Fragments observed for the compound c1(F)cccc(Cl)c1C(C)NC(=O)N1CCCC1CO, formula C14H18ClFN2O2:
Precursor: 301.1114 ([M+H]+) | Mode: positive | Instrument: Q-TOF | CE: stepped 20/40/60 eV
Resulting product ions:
DOMINANT [above 30% of base peak] at m/z 102.092 [C5H12NO+].
INTERMEDIATE [5-30%] at m/z 84.081 [C5H10N+] 301.112 [C14H19ClFN2O2+] 101.039 [C8H5+] 157.022 [C8H7ClF+].
MINOR [below 5%] at m/z 121.045 [C8H6F+] 137.016 [C8H6Cl+] 85.065 [C5H9O+] 67.055 [C5H7+] 75.023 [C6H3+].
Collision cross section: 167.1
